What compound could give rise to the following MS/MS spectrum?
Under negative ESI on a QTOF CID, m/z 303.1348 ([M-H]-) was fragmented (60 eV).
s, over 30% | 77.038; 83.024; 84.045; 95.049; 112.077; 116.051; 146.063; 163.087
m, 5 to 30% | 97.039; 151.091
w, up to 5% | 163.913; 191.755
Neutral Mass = 304.1423
Precursor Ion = C16H19N2O4-
Fragments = 163.087 C9H11N2O-, 146.063 C9H8NO-, 116.051 C8H6N-, 112.077 C6H10NO-, 84.045 C4H6NO-, 83.024 C3H3N2O-
Formula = C16H20N2O4
Rdbe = 8
Groups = carboxylic acid; amide; lactam; benzene ring
Smiles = O=C(CN1CCCCCC1=O)NCc1cccc(C(=O)O)c1
